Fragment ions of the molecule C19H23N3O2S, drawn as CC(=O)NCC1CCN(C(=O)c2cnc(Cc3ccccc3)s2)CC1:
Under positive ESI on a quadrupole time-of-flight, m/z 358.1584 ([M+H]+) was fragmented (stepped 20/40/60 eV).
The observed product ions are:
(358.1590, 100)
(316.1487, 4)
(202.0327, 55)
(183.1135, 10)
(174.0383, 58)
(98.0973, 10)
(91.0552, 41)
Ion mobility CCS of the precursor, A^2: 187.5
